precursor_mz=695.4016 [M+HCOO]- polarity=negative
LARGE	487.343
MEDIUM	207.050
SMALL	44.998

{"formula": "C36H58O10", "fragments": "487.343 C30H47O5-; 207.050 C7H11O7-; 44.998 CHO2-", "smiles": "CC1CCC2(C(=O)OC3OC(CO)C(O)C(O)C3O)CCC3(C)C(=CCC4C5(C)CCC(O)C(C)(CO)C5CCC43C)C2C1(C)O", "name": "Pedunculoside", "instrument": "Orbitrap ID-X", "collision_energy": "NCE 30"}
